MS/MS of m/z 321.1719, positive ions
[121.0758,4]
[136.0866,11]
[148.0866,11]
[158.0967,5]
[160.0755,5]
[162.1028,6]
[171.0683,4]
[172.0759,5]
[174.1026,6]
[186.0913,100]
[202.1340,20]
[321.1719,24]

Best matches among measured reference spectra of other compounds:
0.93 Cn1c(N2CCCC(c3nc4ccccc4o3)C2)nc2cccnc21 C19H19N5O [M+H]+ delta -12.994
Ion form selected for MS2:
[M+H]+
Formulas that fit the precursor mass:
C16H29FOS2 (+0.7 ppm), C11H22ClFN8 (+2.0 ppm), C19H20N4O (+2.8 ppm); 17 CHNOPSFCl formulas within 5 ppm
Anyone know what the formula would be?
C19H20N4O
Peak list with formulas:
202.1340 C12H16N3+, 186.0913 C12H12NO+, 136.0866 C7H10N3+
Functional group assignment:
benzene ring; piperidine; pyrimidine
Tentative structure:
c1cccc2oc(C3CCCN(c4ncnc5c4CCC5)C3)nc12
Instrument:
Orbitrap ID-X
Which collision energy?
60% (normalized)
